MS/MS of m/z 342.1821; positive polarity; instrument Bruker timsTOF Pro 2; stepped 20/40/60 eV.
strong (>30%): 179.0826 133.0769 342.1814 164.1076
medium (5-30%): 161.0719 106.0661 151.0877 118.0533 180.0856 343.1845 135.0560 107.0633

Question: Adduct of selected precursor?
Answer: [M+H]+
Question: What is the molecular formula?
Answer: C19H23N3O3
Question: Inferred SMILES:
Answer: O1CCC(c2n[nH]cc2C(=O)N2Cc3ccccc3OC(C)C2)CC1
